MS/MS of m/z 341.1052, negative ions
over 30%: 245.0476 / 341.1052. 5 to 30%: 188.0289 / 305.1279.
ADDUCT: [M-H]-
CANDIDATE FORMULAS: C13H19F4N2O2P (+1.3 ppm), C12H16ClFN8O (+1.5 ppm), C9H17ClF2N8O2 (-1.8 ppm), C19H19ClN2O2 (-3.0 ppm), C20H22OS2 (+3.7 ppm); 40 CHNOPSFCl formulas within 5 ppm
FORMULA: C19H19ClN2O2
FRAGMENTS: 305.1279 C19H17N2O2-; 245.0476 C13H10ClN2O-
SMILES: O=C(Nc1ccccc1)c1ccc(Cl)c(NC(=O)C2CCCC2)c1
INSTRUMENT: Orbitrap ID-X
COLLISION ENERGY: NCE 30%
